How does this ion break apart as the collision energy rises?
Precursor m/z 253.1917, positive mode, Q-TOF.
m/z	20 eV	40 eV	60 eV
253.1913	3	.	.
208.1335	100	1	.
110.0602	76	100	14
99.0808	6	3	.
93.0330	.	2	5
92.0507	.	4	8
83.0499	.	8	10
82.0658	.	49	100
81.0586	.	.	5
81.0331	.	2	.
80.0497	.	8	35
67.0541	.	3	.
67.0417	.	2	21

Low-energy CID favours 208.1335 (C12H18NO2+), whereas high-energy CID favours 82.0658 (C5H8N+).
How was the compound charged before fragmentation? [M+H]+
Empirical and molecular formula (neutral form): C14H24N2O2
Proposed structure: CN(C)C(CNC(=O)CC(C)(C)C)c1ccco1
